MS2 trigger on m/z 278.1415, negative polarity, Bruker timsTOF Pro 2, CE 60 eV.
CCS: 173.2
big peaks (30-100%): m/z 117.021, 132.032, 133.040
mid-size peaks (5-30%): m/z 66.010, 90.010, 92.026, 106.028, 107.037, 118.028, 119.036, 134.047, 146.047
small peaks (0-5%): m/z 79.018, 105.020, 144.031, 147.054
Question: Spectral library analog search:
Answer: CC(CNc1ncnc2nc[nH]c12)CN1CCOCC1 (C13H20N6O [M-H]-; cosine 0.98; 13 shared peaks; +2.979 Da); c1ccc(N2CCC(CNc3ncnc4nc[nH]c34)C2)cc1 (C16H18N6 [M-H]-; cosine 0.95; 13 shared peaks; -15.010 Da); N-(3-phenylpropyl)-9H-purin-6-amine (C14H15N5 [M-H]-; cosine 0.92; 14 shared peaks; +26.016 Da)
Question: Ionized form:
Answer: [M-H]-
Question: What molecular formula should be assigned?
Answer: C16H17N5
Question: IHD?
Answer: 11
Question: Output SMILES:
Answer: c1ccc2c(c1)CCC(CNc1ncnc3nc[nH]c13)C2
